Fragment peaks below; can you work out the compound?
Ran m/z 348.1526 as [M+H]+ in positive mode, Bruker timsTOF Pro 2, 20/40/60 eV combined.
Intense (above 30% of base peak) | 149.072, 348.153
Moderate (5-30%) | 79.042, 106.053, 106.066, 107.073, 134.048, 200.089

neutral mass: 347.1445
precursor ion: C18H20F2N3O2+
fragments: 200.089 C10H12F2NO+; 107.073 C7H9N+; 106.066 C7H8N+
formula: C18H19F2N3O2
rdbe: 10
groups: urea, benzene ring, pyridine, morpholine, aryl fluoride
smiles: CC(NC(=O)N1CCOC(c2ccc(F)c(F)c2)C1)c1cccnc1
